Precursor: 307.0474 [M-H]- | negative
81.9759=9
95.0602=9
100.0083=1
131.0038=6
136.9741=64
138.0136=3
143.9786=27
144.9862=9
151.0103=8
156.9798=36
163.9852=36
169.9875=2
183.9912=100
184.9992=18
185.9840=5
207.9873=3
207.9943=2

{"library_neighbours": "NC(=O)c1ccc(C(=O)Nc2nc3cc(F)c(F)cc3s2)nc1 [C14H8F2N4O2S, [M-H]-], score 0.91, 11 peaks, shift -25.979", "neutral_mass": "308.0543", "formula": "C13H10F2N4OS", "precursor_ion": "C13H9F2N4OS-", "smiles": "n1(C)ncc(C(=O)Nc2nc3cc(F)c(F)cc3s2)c1C", "instrument": "Bruker timsTOF Pro 2", "collision_energy": "60 eV", "ccs": "168.1"}
